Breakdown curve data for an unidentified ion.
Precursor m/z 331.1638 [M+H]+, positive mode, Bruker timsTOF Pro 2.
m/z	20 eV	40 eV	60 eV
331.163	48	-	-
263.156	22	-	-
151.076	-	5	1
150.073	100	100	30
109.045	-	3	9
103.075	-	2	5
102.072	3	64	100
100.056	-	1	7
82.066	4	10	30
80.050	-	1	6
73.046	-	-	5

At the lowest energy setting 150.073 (C6H10F2NO+) is the base peak; at the highest, 102.072 (C5H9FN+) is.
Chemical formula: C16H21F3N2O2. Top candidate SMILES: CCN(Cc1cccc(F)c1)C(=O)CN1CCC(OC(F)F)C1.
